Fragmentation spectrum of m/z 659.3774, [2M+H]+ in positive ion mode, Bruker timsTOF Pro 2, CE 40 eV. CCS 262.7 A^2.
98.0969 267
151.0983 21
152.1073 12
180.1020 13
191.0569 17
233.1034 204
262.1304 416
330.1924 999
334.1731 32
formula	C17H23N5O2
fragments	330.1924 C17H24N5O2+, 262.1304 C12H16N5O2+, 98.0969 C6H12N+
name	N-[4-cyano-1-(propan-2-yl)-1H-pyrazol-3-yl]-1-cyclopentyl-5-oxopyrrolidine-3-carboxamide
smiles	CC(C)n1cc(C#N)c(NC(=O)C2CC(=O)N(C3CCCC3)C2)n1
